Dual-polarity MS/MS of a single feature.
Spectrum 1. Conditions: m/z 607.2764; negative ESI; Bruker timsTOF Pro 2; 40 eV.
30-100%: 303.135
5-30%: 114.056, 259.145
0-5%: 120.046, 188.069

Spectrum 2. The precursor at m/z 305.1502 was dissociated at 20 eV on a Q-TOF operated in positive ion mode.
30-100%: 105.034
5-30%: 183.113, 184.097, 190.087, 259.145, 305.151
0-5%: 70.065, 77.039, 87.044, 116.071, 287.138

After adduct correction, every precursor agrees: 304.1418 from 607.2764 as [2M-H]-; 304.1429 from 305.1502 as [M+H]+.
What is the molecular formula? C16H20N2O4
Assign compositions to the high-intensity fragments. from the [M+H]+ precursor, 259.145 C15H19N2O2+, 190.087 C11H12NO2+, 184.097 C9H14NO3+, 183.113 C9H15N2O2+, 105.034 C7H5O+
What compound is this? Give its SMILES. O=C(CCCNC(=O)c1ccccc1)NC(C(=O)O)C1CC1
